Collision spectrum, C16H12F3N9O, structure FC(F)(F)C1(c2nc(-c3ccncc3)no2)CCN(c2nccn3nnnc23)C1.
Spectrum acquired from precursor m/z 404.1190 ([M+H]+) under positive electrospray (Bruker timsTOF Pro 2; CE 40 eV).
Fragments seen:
strong (>30%): 105.0455 121.0410 242.0544 256.0707
medium (5-30%): 120.0567 137.0218 189.0576 229.0702
